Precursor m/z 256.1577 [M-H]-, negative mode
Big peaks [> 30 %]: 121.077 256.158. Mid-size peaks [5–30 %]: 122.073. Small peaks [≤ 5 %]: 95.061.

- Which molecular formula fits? C14H19N5
- Best-matching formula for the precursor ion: C14H18N5-
- SMILES: Cc1cnc(C)c(N2CCC(c3ncc[nH]3)CC2)n1
- Instrument: Orbitrap ID-X
- Collision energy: NCE 30
